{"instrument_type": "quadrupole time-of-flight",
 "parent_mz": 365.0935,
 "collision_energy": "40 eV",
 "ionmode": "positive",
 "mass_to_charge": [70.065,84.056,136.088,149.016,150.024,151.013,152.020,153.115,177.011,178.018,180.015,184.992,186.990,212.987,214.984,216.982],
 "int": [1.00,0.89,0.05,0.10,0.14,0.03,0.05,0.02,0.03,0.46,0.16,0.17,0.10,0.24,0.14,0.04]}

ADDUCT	[M+H]+
FORMULA	C17H18Cl2N4O
SMILES	Cn1cnnc1C1CCCN1C(=O)C1CC1c1cc(Cl)cc(Cl)c1
